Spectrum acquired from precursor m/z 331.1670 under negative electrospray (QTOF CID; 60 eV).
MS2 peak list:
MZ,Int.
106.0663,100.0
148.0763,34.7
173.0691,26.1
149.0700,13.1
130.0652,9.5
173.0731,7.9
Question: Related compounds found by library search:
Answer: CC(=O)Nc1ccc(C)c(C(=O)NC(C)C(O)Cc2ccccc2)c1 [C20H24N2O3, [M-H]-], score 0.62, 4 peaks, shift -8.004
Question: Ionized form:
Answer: [M-H]-
Question: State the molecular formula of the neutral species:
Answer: C18H24N2O4
Question: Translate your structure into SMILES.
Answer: CC(=O)Nc1cccc(C(=O)NC2(CC(=O)O)CCCCC2)c1C
